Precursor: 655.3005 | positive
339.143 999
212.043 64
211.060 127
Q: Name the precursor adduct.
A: [2M+Na]+
Q: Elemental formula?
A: C16H20N4O3
Q: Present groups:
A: carboxylic acid; amide; pyridine; pyrazole
Q: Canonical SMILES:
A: CC(C)C(C)(CC(=O)O)NC(=O)c1cc(-n2cccn2)ccn1
Q: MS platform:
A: Bruker timsTOF Pro 2
Q: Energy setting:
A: 40 eV
Q: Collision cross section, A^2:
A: 250.2
